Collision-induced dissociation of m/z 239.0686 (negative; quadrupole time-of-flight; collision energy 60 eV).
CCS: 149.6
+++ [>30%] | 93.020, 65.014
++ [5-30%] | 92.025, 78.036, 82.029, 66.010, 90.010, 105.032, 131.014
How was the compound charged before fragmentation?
[M-H]-
MolecularFormula:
C11H8N6O
What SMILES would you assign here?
O=C(Nc1ccnc2ncnn12)c1cccnc1
Compound:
N-{[1,2,4]triazolo[1,5-a]pyrimidin-7-yl}pyridine-3-carboxamide
